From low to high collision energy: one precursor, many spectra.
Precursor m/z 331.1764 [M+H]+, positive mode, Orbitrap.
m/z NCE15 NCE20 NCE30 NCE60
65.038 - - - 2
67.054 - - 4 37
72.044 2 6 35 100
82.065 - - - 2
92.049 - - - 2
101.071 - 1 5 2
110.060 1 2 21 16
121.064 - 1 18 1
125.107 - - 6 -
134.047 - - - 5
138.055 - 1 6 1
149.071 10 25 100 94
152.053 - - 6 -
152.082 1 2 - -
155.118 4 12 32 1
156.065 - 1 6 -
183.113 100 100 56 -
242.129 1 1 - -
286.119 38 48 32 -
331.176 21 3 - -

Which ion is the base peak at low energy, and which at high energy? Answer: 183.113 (C9H15N2O2+) and 72.044 (C3H6NO+), respectively.
FORMULA: C17H22N4O3
SMILES: CN(C)C(=O)N1CCC(C(=O)N(C)c2nc3ccccc3o2)CC1
